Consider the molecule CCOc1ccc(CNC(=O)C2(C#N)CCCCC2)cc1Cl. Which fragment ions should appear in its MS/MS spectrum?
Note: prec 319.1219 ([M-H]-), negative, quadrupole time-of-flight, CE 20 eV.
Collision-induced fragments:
+++, 30-100%: [108.0823]
++, 5-30%: [319.1221 / 106.0665 / 210.0330]
+, 0-5%: [182.0383]
Collision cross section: 183.9
